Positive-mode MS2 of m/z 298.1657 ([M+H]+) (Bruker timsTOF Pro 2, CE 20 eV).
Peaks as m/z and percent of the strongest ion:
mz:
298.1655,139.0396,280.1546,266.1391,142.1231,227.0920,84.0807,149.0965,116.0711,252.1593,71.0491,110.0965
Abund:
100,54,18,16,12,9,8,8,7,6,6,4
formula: C15H23NO5
groups: amide, alcohol, methoxy, morpholine, furan
smiles: OCc1cc(C)c(C(=O)N2CC(COC)OC(C)(C)C2)o1
name: {5-[6-(methoxymethyl)-2,2-dimethylmorpholine-4-carbonyl]-4-methylfuran-2-yl}methanol
